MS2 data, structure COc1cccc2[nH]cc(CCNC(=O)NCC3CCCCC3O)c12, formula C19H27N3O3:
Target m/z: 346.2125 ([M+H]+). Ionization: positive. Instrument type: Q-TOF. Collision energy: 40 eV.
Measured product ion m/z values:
Peak	m/z	Rel. Int.	ion
1	174.092	100	C11H12NO+
2	162.092	3	C10H12NO+
3	159.069	14	C10H9NO+
4	144.081	5	C10H10N+
5	143.073	2	C10H9N+
6	130.123	7	C7H16NO+
7	112.113	14	C7H14N+
8	95.086	12	C7H11+
